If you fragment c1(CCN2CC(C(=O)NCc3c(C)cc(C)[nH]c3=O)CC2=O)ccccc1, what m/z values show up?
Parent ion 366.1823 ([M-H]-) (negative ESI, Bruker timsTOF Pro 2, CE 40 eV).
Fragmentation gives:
Major (over 30%) at m/z 98.025 [C4H4NO2-]	127.051 [C5H7N2O2-].
Moderate (5 to 30%) at m/z 122.061 [C7H8NO-]	134.061 [C8H8NO-].
